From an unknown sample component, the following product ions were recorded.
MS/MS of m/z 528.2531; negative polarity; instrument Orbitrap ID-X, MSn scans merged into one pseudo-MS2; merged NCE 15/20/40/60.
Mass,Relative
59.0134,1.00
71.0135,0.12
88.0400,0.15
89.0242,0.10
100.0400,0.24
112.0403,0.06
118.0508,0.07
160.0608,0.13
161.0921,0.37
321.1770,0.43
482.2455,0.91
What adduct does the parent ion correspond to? [M+HCOO]-. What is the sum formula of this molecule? C18H37N5O10. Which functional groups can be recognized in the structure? alcohol; primary amine; glycoside. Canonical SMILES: NCC1OC(OC2C(N)CC(N)C(OC3OC(CO)C(O)C(N)C3O)C2O)C(N)C(O)C1O. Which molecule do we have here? bekanamycin. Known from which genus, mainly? Streptomyces.
